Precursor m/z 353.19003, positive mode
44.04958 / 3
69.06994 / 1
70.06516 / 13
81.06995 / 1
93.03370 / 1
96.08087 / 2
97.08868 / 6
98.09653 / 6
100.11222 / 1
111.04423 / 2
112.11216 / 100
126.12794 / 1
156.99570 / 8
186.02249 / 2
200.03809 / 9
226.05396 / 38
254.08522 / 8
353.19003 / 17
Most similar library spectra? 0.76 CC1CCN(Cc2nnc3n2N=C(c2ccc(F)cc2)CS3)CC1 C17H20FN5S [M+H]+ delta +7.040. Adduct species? [M+H]+. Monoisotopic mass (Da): 352.1821. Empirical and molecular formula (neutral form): C18H28N2O3S. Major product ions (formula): 254.08522 C12H16NO3S+; 226.05396 C10H12NO3S+; 200.03809 C8H10NO3S+; 112.11216 C7H14N+; 70.06516 C4H8N+. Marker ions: 70.06516 = pyrrolinium (proline/pyrrolidine immonium). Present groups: phenol; tertiary amine; sulfonamide; benzene ring; piperidine; pyrrolidine. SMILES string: CC1CCN(CCC2CCCN2S(=O)(=O)c2cccc(O)c2)CC1. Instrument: Orbitrap ID-X. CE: NCE 45.
